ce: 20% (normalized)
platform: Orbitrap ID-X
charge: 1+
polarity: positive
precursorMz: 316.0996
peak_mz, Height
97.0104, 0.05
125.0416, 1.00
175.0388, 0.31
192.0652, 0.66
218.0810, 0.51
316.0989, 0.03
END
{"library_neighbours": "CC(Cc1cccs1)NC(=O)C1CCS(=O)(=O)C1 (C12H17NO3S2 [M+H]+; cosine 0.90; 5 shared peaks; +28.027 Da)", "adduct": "[M+H]+", "candidate_formulas": "C9H21N3O5S2 (+0.2 ppm), C18H10FN5 (+1.0 ppm), C17H17NO3S (-1.9 ppm); 25 CHNOPSFCl formulas within 5 ppm", "formula": "C17H17NO3S", "rdbe": "10", "smiles": "COc1cccc2cc(C(=O)NC(C)Cc3cccs3)oc12"}
